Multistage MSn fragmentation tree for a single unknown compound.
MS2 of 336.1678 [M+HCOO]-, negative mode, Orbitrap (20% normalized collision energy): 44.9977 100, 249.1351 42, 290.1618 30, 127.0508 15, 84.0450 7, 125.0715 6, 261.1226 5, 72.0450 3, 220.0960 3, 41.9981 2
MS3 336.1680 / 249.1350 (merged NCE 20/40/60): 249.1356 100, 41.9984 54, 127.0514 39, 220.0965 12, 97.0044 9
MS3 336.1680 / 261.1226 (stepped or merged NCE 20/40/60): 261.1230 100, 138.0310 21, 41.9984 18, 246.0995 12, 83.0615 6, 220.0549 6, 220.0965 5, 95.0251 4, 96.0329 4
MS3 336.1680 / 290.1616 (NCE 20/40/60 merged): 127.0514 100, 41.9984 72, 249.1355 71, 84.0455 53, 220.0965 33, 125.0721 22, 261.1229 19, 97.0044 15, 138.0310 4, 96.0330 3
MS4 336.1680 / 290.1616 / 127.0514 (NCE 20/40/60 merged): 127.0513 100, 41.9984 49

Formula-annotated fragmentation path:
C15H22N5O4-, minus C3H7O2 gives C12H15N5O2-
C15H22N5O4-, minus CH2O2 gives C14H20N5O2-, minus C9H13N3 gives C5H7N2O2-
FORMULA	C14H21N5O2
SMILES	CCc1onc(C)c1NC(=O)NCc1c(C)nn(C)c1C
